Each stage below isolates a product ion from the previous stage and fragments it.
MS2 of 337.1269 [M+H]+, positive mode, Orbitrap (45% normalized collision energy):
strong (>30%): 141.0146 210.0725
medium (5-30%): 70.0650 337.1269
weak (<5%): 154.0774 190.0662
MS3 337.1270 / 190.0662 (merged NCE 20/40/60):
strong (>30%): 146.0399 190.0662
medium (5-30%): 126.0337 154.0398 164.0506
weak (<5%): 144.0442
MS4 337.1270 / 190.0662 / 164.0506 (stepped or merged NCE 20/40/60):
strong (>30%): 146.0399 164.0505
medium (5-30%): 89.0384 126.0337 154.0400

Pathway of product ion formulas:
C16H16F3N4O+, minus C5H7F2N3 gives C11H9FNO+, minus C2H2 gives C9H7FNO+
Determine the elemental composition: C16H15F3N4O. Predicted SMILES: Cc1ncnc(N2CCN(C(=O)c3c(F)cccc3F)CC2)c1F.
